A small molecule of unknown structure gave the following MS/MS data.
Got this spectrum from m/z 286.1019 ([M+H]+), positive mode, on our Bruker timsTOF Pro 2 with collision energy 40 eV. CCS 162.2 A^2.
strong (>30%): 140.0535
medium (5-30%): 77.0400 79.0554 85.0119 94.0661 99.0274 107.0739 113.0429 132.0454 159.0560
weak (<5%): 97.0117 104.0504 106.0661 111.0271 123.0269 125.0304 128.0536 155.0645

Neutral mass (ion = [M+H]+): 286.1019 - 1.0073 = 285.0946 Da.
Candidates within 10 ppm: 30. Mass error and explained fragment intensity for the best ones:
C12H16FN3O2S -0.4 ppm, 100%
C15H15N3OS +3.6 ppm, 100%
C10H15F4N3S +8.2 ppm, 99%
C8H12FN9S +9.1 ppm, 100%
C15H15N3OS or C8H12FN9S? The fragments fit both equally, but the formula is C15H15N3OS (+3.6 ppm, RDBE 10).
Key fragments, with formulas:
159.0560 C9H7N2O+, loss of C6H9NS
140.0535 C7H10NS+, loss of C8H6N2O
77.0400 C6H5+, loss of C9H11N3OS; phenyl
Record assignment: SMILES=CC(C)c1csc(Cn2ncc3ccccc3c2=O)n1; formula=C15H15N3OS
